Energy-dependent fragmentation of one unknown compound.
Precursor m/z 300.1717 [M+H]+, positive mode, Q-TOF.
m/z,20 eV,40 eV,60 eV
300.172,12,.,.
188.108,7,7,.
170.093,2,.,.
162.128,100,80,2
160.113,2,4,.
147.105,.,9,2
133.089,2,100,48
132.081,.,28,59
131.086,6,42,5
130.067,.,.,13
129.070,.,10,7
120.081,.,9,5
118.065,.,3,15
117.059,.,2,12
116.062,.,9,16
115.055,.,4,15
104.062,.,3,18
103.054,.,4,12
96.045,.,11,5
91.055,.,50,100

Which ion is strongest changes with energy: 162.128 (C11H16N+) at the low end, 91.055 (C7H7+) at the high end.
Fragments: 162.128 C11H16N+; 133.089 C9H11N+; 132.081 C9H10N+; 131.086 C10H11+; 130.067 C9H8N+; 129.070 C10H9+; 116.062 C9H8+; 115.055 C9H7+
Formula: C17H21N3O2
Smiles: Cc1cc(CNC(=O)N(C)CC2(c3ccccc3)CC2)on1
